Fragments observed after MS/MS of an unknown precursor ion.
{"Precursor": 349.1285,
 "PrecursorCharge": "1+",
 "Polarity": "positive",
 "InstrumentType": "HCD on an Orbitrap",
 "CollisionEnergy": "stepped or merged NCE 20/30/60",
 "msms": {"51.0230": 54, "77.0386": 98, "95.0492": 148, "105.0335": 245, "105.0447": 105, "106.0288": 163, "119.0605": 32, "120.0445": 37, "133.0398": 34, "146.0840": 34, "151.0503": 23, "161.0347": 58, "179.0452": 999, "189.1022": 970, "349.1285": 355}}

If [M+H]+ is correct, the neutral compound is 349.1285 - 1.0073 = 348.1212 Da.
Candidates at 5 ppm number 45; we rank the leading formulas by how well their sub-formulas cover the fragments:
C19H16N4O3 -2.9 ppm, 100%
C10H18FN8O3P -3.2 ppm, 100%
C11H20N6O5S -1.0 ppm, 98%
C12H21N4O6P +3.9 ppm, 98%
C13H17N8O2P 0.0 ppm, 67%
Equal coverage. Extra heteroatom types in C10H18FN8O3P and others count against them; C19H16N4O3 stands (-2.9 ppm, RDBE 14).
Explaining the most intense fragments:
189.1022 C11H13N2O+, loss of C8H4N2O2
161.0347 C8H5N2O2+, loss of C11H12N2O
105.0447 C6H5N2+, loss of C13H12N2O3
105.0335 C7H5O+, loss of C12H12N4O2
77.0386 C6H5+, loss of C13H12N4O3; phenyl
Cleaved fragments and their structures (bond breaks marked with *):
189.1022 *Nc1cccc(-c2nc(C)c(C)o2)c1
161.0347 *C(=O)c1cc(-c2ccco2)[nH]n1
77.0386 *c1cccc(*)c1
What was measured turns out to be n1c(-c2cccc(NC(=O)c3cc(-c4ccco4)[nH]n3)c2)oc(C)c1C, i.e. C19H16N4O3.
